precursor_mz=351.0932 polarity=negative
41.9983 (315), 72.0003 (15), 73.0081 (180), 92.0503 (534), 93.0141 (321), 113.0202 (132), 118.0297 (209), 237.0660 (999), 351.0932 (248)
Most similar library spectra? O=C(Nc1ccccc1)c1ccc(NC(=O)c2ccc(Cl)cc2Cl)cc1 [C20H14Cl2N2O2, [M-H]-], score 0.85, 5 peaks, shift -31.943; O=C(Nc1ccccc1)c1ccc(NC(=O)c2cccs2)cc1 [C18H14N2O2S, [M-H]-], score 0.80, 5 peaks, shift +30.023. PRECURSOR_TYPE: [M-H]-. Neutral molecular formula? C20H14F2N2O2. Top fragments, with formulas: 237.0660 C14H9N2O2-, 118.0297 C7H4NO-, 113.0202 C6H3F2-, 93.0141 C6H2F-, 92.0503 C6H6N-, 73.0081 C6H-, 41.9983 CNO-. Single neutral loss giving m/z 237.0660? C6H4F2. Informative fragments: 41.9983 = cyanate. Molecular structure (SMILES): O=C(Nc1ccccc1)c1ccc(NC(=O)c2cc(F)ccc2F)cc1. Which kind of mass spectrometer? Orbitrap ID-X, MSn scans merged into one pseudo-MS2. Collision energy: merged NCE 20/30/40/60.
